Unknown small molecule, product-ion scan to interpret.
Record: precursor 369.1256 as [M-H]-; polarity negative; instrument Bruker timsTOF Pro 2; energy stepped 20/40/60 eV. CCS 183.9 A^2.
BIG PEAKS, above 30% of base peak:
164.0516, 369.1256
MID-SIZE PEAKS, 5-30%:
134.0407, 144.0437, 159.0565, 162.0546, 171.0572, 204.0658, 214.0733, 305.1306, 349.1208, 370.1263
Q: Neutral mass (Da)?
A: 370.1329
Q: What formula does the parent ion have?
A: C20H18FN2O4-
Q: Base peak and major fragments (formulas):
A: 349.1208 C20H17N2O4-, 204.0658 C11H10NO3-, 164.0516 C9H7FNO-, 159.0565 C9H7N2O-, 134.0407 C8H5FN-
Q: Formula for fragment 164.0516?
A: C9H7FNO-
Q: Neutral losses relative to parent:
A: FH (hydrogen fluoride) to 349.1208
Q: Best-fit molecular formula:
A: C20H19FN2O4
Q: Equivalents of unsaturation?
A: 12
Q: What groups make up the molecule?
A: carboxylic acid; amide; lactam; benzene ring; aryl fluoride
Q: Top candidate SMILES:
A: O=C(CCN1C(=O)CCc2cc(F)ccc21)NCc1cccc(C(=O)O)c1
